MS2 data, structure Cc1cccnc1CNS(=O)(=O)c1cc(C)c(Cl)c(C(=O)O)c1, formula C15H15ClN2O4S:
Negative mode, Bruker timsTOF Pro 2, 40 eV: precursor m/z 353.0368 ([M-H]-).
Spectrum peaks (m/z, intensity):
140.028 15
168.013 10 C7H6NO2S-
188.975 3
203.990 100 C7H7ClNO2S-
273.074 3 C14H13N2O2S-
294.022 2
309.049 4 C14H14ClN2O2S-
Collision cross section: 233.6
